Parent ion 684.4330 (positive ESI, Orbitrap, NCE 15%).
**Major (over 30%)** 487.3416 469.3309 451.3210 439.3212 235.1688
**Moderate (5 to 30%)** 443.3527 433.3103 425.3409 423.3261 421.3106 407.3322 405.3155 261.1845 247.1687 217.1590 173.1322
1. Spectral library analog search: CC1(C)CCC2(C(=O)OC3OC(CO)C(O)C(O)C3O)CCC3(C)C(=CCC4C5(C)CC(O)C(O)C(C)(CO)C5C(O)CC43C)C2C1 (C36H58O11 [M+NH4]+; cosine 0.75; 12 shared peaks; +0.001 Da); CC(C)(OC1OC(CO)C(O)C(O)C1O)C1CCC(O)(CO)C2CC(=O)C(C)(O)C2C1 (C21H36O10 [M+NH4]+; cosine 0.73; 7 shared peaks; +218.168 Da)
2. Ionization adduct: [M+NH4]+
3. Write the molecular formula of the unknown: C36H58O11
4. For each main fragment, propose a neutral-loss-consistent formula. 487.3416 C30H47O5+; 469.3309 C30H45O4+; 451.3210 C30H43O3+
5. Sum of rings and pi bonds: 8
6. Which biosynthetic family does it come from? Terpenoids > Triterpenoids > Oleanane triterpenoids
7. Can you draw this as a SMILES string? CC1(C)CCC2(C(=O)O)CCC3(C)C(=CCC4C5(C)CC(O)C(OC6OC(CO)C(O)C(O)C6O)C(C)(CO)C5C(O)CC43C)C2C1
8. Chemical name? 3-(Hexopyranosyloxy)-2,6,23-trihydroxyolean-12-en-28-oic acid
9. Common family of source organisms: Sapotaceae
